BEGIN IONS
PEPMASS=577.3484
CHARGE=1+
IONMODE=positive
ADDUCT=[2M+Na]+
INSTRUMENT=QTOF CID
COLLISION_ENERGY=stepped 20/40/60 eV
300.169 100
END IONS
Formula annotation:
C15H23N3O2
Fragment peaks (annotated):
300.169 C15H23N3NaO2+
